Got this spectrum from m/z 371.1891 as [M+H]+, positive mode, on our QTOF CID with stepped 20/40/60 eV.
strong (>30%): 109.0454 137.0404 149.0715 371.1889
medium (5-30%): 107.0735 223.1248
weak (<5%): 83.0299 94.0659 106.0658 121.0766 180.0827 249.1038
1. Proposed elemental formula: C20H23FN4O2
2. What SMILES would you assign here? c1cc(C)c(F)cc1C(=O)N1CCN(C(=O)NCc2ccncc2C)CC1
